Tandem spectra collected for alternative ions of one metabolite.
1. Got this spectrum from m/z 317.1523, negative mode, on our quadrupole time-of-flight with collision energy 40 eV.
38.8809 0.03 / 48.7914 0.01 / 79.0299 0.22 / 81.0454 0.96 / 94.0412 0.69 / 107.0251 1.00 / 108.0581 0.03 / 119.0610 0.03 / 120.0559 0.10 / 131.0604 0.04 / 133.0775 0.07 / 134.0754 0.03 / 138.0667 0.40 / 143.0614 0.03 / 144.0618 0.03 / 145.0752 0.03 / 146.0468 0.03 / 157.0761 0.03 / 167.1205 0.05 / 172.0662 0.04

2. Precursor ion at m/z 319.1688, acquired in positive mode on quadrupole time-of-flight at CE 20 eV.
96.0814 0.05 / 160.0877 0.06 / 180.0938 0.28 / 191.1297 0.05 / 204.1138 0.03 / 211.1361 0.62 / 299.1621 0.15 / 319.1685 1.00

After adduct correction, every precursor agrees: 318.1596 from 317.1523 as [M-H]-; 318.1615 from 319.1688 as [M+H]+.
Elemental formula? C15H19FN6O
Key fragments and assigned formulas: from the [M+H]+ precursor, 299.1621 C15H19N6O+; 211.1361 C10H16FN4+; 191.1297 C10H15N4+; 180.0938 C9H11FN3+; 96.0814 C6H10N+
Deduced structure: n1ccc(CC(=O)N(C)CC2CC(F)CN2c2cccnn2)[nH]1
